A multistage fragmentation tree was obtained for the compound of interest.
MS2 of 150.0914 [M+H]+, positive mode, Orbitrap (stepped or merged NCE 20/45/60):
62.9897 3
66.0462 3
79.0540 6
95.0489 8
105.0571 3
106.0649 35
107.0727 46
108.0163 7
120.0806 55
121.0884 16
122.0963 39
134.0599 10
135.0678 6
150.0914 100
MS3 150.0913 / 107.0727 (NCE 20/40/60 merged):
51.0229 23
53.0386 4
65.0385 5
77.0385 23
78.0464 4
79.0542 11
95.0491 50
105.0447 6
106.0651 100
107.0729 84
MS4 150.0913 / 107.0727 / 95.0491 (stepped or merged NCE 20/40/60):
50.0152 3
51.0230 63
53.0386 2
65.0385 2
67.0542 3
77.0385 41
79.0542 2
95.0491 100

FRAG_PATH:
C9H12NO+, minus C2H3O gives C7H9N+
Q: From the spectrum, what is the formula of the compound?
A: C9H11NO
Q: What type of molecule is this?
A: Benzene and substituted derivatives / Benzoyl derivatives
Q: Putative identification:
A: 4-(DIMETHYLAMINO)BENZALDEHYDE
Q: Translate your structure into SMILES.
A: CN(C)c1ccc(C=O)cc1
